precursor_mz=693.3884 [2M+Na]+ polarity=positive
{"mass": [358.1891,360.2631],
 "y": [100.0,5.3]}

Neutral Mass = 335.1998
Formula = C21H25N3O
Fragments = 358.1891 C21H25N3NaO+
Instrument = Bruker timsTOF Pro 2
Collision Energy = 20 eV
Ccs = 277.3
